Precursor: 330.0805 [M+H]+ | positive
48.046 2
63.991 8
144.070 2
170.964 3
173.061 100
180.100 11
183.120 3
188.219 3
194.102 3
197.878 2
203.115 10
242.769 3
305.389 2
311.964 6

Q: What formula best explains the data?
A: C17H15NO4S
Q: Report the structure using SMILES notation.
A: COc1ccc(S(=O)(=O)Nc2cccc(O)c2)c2ccccc12
Q: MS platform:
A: Bruker timsTOF Pro 2
Q: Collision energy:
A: 20 eV
